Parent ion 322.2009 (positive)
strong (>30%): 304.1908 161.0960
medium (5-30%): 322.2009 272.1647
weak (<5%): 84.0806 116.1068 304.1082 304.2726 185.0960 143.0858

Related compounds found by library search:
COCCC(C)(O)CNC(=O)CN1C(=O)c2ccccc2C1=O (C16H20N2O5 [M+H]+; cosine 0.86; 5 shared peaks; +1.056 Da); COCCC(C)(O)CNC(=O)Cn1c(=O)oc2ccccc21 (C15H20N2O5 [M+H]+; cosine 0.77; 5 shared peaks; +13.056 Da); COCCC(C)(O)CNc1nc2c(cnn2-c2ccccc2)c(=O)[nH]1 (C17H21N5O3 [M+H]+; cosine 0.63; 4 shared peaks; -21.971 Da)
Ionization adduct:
[M+H]+
Monoisotopic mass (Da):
321.1940
Empirical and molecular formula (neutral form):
C18H27NO4
Molecular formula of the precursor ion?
C18H28NO4+
What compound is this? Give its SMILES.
COCCC(C)(O)CNC(=O)C1(c2ccccc2)CCOCC1
Q: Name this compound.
N-(2-hydroxy-4-methoxy-2-methylbutyl)-4-phenyloxane-4-carboxamide
Instrument:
Orbitrap ID-X
Energy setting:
NCE 15
